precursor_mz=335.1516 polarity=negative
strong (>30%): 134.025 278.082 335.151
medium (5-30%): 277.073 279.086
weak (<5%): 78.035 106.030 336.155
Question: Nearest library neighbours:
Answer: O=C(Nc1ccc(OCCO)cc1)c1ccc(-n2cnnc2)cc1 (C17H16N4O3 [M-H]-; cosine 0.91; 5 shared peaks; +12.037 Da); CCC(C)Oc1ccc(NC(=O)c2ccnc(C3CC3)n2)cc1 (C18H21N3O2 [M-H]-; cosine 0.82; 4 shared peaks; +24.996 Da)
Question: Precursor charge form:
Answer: [M-H]-
Question: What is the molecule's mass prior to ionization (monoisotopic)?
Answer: 336.1586
Question: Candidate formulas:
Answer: C11H22ClFN8O (-0.1 ppm), C19H20N4O2 (+0.7 ppm), C11H21F5N4O2 (+1.2 ppm), C15H26ClFN2O3 (-8.1 ppm), C15H16N10 (+8.7 ppm); 44 CHNOPSFCl formulas within 10 ppm
Question: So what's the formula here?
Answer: C19H20N4O2
Question: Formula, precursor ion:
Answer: C19H19N4O2-
Question: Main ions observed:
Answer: 278.082 C15H10N4O2-; 277.073 C15H9N4O2-; 134.025 C7H4NO2-; 106.030 C6H4NO-
Question: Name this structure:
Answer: N-[4-(butan-2-yloxy)phenyl]-4-(4H-1,2,4-triazol-4-yl)benzamide
Question: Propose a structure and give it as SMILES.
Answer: CCC(C)Oc1ccc(NC(=O)c2ccc(-n3cnnc3)cc2)cc1
Question: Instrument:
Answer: Bruker timsTOF Pro 2
Question: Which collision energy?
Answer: 20/40/60 eV combined
Question: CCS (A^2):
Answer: 194.9
